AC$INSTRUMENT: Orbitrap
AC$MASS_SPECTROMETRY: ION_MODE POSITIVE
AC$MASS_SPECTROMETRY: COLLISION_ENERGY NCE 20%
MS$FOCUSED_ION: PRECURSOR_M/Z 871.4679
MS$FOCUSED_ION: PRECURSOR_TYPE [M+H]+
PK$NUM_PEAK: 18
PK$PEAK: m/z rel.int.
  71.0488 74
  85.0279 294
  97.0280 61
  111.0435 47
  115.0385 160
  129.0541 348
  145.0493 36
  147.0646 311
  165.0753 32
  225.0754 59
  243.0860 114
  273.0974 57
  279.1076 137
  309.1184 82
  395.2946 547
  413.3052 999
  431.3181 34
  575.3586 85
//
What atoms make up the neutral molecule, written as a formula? C44H70O17. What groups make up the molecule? alcohol; glycoside; steroid-type tetracycle. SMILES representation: CC1CCC2(OC1)OC1CC3C4CC=C5CC(OC6OC(CO)C(OC7OC(CO)C(O)C7O)C(O)C6OC6OC(C)C(O)C(O)C6O)CCC5(C)C4CCC3(C)C1(O)C2C. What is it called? PolyphyllinH. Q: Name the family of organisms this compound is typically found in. Melanthiaceae.
